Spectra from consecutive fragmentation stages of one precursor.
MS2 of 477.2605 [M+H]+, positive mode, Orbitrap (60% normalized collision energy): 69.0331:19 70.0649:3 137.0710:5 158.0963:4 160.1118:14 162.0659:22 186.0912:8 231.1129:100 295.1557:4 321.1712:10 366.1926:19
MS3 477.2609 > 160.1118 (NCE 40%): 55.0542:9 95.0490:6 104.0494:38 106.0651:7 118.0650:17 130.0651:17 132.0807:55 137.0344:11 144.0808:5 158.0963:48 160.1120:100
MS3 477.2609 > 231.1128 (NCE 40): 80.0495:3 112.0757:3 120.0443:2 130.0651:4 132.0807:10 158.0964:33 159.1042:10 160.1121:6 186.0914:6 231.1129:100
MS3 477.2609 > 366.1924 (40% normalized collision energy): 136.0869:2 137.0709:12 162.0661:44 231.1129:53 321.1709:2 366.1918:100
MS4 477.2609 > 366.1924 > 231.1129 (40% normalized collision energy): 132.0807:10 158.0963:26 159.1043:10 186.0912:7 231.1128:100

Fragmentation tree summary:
C26H33N6O3+ -(C15H19N5O3)-> C11H14N+
C26H33N6O3+ -(C13H18N4O)-> C13H15N2O2+
C26H33N6O3+ -(C6H9NO)-> C20H24N5O2+ -(C7H9N3)-> C13H15N2O2+
Q: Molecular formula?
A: C26H32N6O3
Q: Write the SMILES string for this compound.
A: C1CN(C(=O)C2CC2)CCN1c1ccc(NC(=O)c2ccc(N3CCCC(C(N)=O)C3)cc2)cn1
